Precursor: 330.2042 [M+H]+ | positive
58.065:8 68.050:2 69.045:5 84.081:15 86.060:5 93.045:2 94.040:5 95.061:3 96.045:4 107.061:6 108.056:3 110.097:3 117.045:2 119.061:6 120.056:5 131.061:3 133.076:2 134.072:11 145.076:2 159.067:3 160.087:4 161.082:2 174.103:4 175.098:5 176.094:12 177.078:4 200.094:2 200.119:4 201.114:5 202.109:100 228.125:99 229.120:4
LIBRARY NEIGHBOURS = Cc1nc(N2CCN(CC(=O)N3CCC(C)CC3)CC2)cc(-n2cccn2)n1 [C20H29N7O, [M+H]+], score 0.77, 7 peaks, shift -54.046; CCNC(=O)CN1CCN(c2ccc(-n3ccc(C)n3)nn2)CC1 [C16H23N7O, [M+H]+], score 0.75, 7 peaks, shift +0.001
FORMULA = C16H23N7O
FRAGMENTS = 228.125 C12H14N5+, 202.109 C10H12N5+, 176.094 C8H10N5+, 134.072 C7H8N3+, 84.081 C5H10N+
GROUPS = amide, tertiary amine, piperazine, pyrazole, pyrimidine
SMILES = Cc1cc(-n2cccn2)nc(N2CCN(C(C)(C)C(N)=O)CC2)n1
INSTRUMENT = Orbitrap ID-X
COLLISION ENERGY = NCE 60
